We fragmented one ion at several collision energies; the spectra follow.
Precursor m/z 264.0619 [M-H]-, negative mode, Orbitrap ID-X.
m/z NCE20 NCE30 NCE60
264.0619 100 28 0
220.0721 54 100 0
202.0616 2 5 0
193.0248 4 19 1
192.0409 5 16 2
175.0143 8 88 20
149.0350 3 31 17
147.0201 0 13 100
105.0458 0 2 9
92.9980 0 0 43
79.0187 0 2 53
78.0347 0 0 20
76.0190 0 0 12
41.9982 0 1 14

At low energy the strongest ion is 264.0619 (C11H10N3O5-), but at high energy 147.0201 (C7H3N2O2-) outgrows it.
- What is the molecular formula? C11H11N3O5
- Structure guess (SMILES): Cc1oc2nc[nH]c(=O)c2c1C(=O)NC(C)C(=O)O
